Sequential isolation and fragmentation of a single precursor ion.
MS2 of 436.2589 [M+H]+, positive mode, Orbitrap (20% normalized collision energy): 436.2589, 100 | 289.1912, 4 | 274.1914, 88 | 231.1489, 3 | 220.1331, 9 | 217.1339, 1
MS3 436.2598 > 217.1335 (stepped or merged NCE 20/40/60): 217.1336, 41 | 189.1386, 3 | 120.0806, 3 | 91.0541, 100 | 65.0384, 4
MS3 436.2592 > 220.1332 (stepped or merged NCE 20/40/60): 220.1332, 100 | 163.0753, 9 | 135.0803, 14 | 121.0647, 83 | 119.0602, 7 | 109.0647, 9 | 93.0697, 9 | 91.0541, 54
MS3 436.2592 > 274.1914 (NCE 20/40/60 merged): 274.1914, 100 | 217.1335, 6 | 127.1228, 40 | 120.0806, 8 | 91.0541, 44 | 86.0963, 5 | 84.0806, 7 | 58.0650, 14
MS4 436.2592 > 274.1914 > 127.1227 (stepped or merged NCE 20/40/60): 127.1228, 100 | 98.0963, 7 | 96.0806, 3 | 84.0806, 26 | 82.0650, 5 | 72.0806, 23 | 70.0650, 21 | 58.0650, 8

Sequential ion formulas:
C26H34N3O3+ -(C13H17NO2)-> C13H17N2O+
C26H34N3O3+ -(C13H16N2O)-> C13H18NO2+
C26H34N3O3+ -(C10H10O2)-> C16H24N3O+ -(C9H9NO)-> C7H15N2+
Formula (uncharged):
C26H33N3O3
Proposed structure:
COc1ccccc1CCC(=O)N1CCCN(C2CCN(Cc3ccccc3)C2=O)CC1
Chemical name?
1-BENZYL-3-{4-[3-(2-METHOXYPHENYL)PROPANOYL]-1,4-DIAZEPAN-1-YL}PYRROLIDIN-2-ONE
